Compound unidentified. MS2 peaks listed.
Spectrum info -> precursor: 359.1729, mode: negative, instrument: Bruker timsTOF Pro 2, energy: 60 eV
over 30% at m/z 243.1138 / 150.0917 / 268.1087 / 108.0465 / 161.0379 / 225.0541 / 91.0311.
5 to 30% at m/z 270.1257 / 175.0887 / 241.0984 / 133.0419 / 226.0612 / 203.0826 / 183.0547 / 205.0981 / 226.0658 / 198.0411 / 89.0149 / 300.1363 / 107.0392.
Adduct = [M-H]-
Formula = C18H24N4O4
Smiles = COC1CC(c2nnc(C)o2)N(C(=O)c2cc(O)nc(CC(C)C)c2)C1
